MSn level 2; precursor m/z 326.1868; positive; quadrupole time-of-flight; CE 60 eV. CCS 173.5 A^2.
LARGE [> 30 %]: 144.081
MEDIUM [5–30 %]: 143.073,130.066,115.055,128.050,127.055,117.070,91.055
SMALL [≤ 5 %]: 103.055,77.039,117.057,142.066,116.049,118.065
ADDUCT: [M+H]+
FRAGMENTS: 144.081 C10H10N+; 143.073 C10H9N+; 130.066 C9H8N+; 128.050 C9H6N+; 127.055 C10H7+; 115.055 C9H7+; 77.039 C6H5+
FORMULA: C19H23N3O2
GROUPS: amide, benzene ring, indole, piperazine
SMILES: Cc1cc2ccccc2n1CC(=O)N1CCN(C(=O)C2CC2)CC1
